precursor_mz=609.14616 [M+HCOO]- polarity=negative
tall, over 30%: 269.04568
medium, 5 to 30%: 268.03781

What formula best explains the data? C26H28O14. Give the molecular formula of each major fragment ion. 269.04568 C15H9O5-; 268.03781 C15H8O5-. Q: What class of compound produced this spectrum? Phenylpropanoids and polyketides > Flavonoids > Flavonoid glycosides. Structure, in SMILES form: c1c(OC2OC(CO)C(O)C(O)C2OC2OCC(O)(CO)C2O)cc2oc(-c3ccc(O)cc3)cc(=O)c2c1O. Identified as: apiin. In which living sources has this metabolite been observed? Petroselinum crispum, Linum salsoloides, Limonium axillare, among others. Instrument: Orbitrap ID-X. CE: NCE 60%.
